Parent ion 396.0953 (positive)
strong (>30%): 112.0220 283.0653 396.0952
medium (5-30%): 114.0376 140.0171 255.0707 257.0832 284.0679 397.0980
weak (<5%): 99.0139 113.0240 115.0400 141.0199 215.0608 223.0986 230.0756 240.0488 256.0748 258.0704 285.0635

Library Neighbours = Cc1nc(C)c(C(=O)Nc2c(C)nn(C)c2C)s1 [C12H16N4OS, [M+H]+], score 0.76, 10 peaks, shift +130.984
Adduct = [M+H]+
Formula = C19H17N5OS2
Precursor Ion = C19H18N5OS2+
Fragments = 283.0653 C14H11N4OS+, 255.0707 C13H11N4S+, 140.0171 C6H6NOS+, 114.0376 C5H8NS+, 112.0220 C5H6NS+, 99.0139 C4H5NS+
Smiles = CCc1ncc(C(=O)Nc2nc(-c3ccccc3)c(-c3nccn3C)s2)s1
Instrument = Bruker timsTOF Pro 2
Collision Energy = 20/40/60 eV combined
Ccs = 199.1
